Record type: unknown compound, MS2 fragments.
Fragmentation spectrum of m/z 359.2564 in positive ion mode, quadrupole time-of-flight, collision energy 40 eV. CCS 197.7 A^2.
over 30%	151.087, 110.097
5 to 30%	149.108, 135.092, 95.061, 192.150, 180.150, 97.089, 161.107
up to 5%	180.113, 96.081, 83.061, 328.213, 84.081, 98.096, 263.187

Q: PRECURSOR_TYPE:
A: [M+H]+
Q: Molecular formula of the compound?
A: C19H30N6O
Q: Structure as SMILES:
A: CC(C)c1cc(C(=O)NCC2CCCN(C)C2c2ccnn2C)n(C)n1
